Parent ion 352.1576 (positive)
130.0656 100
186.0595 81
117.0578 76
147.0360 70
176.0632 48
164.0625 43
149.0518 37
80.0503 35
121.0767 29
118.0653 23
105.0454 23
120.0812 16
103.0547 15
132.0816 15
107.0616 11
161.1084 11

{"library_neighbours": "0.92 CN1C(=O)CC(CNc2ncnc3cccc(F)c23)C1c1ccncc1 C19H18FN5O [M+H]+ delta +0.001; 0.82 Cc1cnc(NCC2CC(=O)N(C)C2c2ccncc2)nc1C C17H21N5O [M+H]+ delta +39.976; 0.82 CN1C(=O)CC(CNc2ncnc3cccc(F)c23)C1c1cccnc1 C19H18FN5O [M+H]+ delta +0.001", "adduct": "[M+H]+", "formula": "C19H18FN5O", "groups": "lactam, benzene ring, pyridine, pyrimidine, aryl fluoride", "smiles": "CN1C(=O)CC(CNc2ncnc3ccc(F)cc23)C1c1ccncc1", "name": "(4S,5R)-4-{[(6-fluoroquinazolin-4-yl)amino]methyl}-1-methyl-5-(pyridin-4-yl)pyrrolidin-2-one", "instrument": "Bruker timsTOF Pro 2", "collision_energy": "60 eV", "ccs": "182.4"}
